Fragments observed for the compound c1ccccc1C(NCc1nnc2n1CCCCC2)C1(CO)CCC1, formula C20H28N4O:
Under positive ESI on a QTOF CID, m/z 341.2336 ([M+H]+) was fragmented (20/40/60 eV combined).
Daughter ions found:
79.055 3
83.049 3
91.055 32
96.056 14
96.082 4
115.055 4
128.062 6
129.070 16
138.103 89
142.078 6
150.103 43
157.102 14
167.130 100
204.139 5
341.234 45
CCS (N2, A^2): 185.4
